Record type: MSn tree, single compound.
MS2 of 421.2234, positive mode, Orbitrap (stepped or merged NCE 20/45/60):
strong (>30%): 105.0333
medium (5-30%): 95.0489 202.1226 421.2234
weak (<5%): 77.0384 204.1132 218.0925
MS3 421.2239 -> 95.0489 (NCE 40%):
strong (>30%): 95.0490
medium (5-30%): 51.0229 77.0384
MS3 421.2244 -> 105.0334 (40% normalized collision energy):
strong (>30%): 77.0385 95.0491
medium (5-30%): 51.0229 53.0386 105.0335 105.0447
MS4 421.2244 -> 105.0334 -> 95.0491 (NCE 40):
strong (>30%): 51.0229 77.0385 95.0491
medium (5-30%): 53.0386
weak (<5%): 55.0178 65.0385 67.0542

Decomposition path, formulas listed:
C24H29N4O3+ -(C18H22N4O2)-> C6H7O+
C24H29N4O3+ -(C17H24N4O2)-> C7H5O+
{"adduct": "[M+H]+", "formula": "C24H28N4O3", "smiles": "COCCn1c(NC(=O)C2(C)CCCN(C(=O)c3ccccc3)C2)nc2ccccc21"}
